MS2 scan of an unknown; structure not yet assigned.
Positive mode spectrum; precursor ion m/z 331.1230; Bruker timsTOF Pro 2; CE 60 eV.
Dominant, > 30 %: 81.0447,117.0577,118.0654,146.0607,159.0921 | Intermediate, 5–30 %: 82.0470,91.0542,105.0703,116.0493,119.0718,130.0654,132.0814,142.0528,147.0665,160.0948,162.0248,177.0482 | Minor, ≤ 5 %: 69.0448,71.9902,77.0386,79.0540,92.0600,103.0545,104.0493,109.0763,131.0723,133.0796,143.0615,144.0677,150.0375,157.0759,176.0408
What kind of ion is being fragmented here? [M+H]+. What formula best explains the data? C16H18N4O2S. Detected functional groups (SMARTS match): sulfone, benzene ring, imidazole, pyrazole. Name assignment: 1-(3-methylphenyl)-2-[3-(1H-pyrazol-4-yl)propanesulfonyl]-1H-imidazole. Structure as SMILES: [nH]1cc(CCCS(=O)(=O)c2nccn2-c2cccc(C)c2)cn1.
